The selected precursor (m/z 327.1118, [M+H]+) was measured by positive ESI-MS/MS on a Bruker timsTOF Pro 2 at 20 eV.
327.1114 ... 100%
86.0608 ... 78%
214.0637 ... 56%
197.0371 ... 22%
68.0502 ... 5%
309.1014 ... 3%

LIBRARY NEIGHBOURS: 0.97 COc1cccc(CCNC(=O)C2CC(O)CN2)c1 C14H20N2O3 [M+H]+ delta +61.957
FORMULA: C15H19ClN2O4
PRECURSOR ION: C15H20ClN2O4+
GROUPS: amide, alcohol, secondary amine, benzene ring, pyrrolidine, aryl chloride
NAME: N-[2-(8-chloro-2,3-dihydro-1,4-benzodioxin-6-yl)ethyl]-4-hydroxypyrrolidine-2-carboxamide
SMILES: c1(CCNC(=O)C2CC(O)CN2)cc(Cl)c2c(c1)OCCO2
